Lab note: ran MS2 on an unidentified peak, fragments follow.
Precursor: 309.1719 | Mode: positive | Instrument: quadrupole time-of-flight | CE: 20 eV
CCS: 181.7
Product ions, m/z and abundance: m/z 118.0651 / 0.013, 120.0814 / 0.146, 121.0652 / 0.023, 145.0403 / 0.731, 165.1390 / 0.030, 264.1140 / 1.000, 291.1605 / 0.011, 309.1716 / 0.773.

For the [M+H]+ case the neutral comes to 309.1719 - 1.0073 = 308.1646 Da.
Only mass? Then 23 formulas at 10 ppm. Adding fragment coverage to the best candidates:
C15H21FN4O2 -0.7 ppm, 99%
C10H22ClFN8 +2.0 ppm, 91%
C18H20N4O +3.0 ppm, 100%
Equal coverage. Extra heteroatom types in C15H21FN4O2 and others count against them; C18H20N4O stands (+3.0 ppm, RDBE 11).
How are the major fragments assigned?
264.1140 C16H14N3O+, loss of dimethylamine or ethylamine (C2H7N)
165.1390 C10H17N2+, loss of C8H4N2O
145.0403 C8H5N2O+, loss of C10H16N2
120.0814 C8H10N+, loss of C10H11N3O
Our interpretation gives N-{4-[2-(dimethylamino)ethyl]phenyl}-1H-indazole-7-carboxamide (C18H20N4O): CN(C)CCc1ccc(NC(=O)c2cccc3cn[nH]c23)cc1
